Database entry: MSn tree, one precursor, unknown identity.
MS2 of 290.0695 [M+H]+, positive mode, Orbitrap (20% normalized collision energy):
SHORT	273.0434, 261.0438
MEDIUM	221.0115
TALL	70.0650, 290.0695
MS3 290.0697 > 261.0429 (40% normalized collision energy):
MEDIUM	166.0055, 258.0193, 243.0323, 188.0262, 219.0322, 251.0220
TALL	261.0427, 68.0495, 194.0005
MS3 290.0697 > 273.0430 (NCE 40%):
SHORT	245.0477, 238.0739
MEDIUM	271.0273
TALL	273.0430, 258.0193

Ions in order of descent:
C14H13ClN3O2+ -(CH3N)-> C13H10ClN2O2+
C14H13ClN3O2+ -(H3N)-> C14H10ClN2O2+
formula: C14H12ClN3O2
class: Organoheterocyclic compounds / Benzofurans
smiles: O=c1nc(C2CCCN2)[nH]c2c1oc1ccc(Cl)cc12
